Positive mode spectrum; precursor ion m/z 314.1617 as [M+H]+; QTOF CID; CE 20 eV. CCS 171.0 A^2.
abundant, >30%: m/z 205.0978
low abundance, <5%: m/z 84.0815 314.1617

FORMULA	C16H19N5O2
FRAGMENTS	205.0978 C11H13N2O2+
SMILES	O=C(c1ncccc1O)N1CCCC1Cn1cc(C2CC2)nn1
